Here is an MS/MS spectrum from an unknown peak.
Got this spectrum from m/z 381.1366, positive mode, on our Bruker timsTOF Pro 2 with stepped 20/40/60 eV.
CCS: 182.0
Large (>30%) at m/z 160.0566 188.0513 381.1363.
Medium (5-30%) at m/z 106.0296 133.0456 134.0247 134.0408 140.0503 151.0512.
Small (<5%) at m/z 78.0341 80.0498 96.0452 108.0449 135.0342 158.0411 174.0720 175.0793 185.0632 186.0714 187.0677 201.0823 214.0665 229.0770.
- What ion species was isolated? [M+H]+
- Which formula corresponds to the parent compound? C20H17FN4O3
- Proposed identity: 5-[2-(7-fluoro-2-methylquinoline-3-carbonyl)-2-azabicyclo[2.1.1]hexan-5-yl]-1,3-oxazole-4-carboxamide
- Connectivity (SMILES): C1C2CC(C2c2ocnc2C(N)=O)N1C(=O)c1cc2ccc(F)cc2nc1C
